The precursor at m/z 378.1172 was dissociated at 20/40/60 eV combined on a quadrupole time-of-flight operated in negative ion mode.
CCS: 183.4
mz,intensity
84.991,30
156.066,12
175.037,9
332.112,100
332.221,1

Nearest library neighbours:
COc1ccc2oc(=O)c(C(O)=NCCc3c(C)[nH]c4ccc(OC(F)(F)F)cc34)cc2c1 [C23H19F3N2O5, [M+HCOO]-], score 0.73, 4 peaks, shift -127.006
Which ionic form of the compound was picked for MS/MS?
[M+HCOO]-
Candidate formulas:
C15H18F3NO4 (+0.6 ppm), C12H23Cl2F2N3O (+1.1 ppm), C13H17F6NO2 (+8.0 ppm), C13H20FN3O4S (+9.4 ppm); 60 CHNOPSFCl formulas within 10 ppm
What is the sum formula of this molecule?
C15H18F3NO4
Note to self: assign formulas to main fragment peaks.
332.112 C15H17F3NO4-; 175.037 C8H6F3O-; 156.066 C7H10NO3-; 84.991 CF3O-
Which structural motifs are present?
amide; alcohol; benzene ring; trifluoromethyl
Give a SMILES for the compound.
C1COCCC1(O)CNC(=O)Cc1ccc(OC(F)(F)F)cc1
